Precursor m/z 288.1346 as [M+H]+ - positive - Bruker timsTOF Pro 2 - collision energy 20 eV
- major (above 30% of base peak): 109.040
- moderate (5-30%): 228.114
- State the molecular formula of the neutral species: C15H17N3O3
- Label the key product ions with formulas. 228.114 C13H14N3O+; 109.040 C5H5N2O+
- Neutral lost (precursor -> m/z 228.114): C2H4O2
- Substructure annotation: ester, amide, methoxy, benzene ring, pyrazole
- Deduced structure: COC(=O)C(Cc1ccccc1)NC(=O)c1cnn(C)c1
